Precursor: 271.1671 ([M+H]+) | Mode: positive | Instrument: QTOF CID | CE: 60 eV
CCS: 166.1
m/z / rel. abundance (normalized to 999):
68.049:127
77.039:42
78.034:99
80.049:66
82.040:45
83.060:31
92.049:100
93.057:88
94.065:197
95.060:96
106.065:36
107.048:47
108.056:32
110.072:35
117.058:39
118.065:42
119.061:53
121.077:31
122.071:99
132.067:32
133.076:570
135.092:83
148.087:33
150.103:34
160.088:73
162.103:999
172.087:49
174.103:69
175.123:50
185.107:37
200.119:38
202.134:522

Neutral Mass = 270.1593
Precursor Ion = C14H19N6+
Fragments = 202.134 C12H16N3+, 162.103 C9H12N3+, 135.092 C8H11N2+, 133.076 C8H9N2+, 122.071 C6H8N3+, 95.060 C5H7N2+, 78.034 C5H4N+, 68.049 C4H6N+
Formula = C14H18N6
Rdbe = 9
Groups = aniline nitrogen, pyrrolidine, pyrimidine
Smiles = n1c(C)cc(N2CCC(c3nnc[nH]3)C2)nc1C1CC1
